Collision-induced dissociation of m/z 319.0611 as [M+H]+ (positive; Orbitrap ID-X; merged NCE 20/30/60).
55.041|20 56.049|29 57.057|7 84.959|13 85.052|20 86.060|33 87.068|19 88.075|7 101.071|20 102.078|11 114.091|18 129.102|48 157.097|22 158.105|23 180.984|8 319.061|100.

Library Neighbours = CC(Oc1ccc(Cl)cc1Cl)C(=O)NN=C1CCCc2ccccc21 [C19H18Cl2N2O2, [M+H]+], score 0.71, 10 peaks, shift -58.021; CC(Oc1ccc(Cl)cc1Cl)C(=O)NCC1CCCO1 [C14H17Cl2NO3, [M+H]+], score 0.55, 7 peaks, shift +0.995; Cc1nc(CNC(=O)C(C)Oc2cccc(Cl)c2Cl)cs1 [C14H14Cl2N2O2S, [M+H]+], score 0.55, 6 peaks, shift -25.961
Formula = C13H16Cl2N2O3
Smiles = CC(Oc1ccc(Cl)cc1Cl)C(=O)NN1CCOCC1
Name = 2-(2,4-dichlorophenoxy)-N-morpholin-4-ylpropanamide
